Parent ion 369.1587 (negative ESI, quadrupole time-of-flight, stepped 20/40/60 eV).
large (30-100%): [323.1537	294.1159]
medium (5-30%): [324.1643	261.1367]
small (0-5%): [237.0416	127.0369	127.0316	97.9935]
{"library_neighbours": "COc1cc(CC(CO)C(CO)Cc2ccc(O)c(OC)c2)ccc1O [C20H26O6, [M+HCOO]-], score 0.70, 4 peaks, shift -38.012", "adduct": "[M+HCOO]-", "neutral_mass": "324.1620", "formula": "C15H24N4O2S", "fragments": "324.1643 C15H24N4O2S-, 323.1537 C15H23N4O2S-", "smiles": "CCNc1ncc(C(=O)NC2CCC(=O)NC2C(C)(C)C)s1"}
